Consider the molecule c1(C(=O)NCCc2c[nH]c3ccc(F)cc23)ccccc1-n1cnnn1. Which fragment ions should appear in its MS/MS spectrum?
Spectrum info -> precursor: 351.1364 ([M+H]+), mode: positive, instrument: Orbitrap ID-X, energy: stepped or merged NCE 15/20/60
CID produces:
162.0699:999 145.0394:293 115.0541:142 117.0446:105 90.0336:100 161.0636:79 135.0602:60 306.1034:52 142.0651:49 119.0601:23
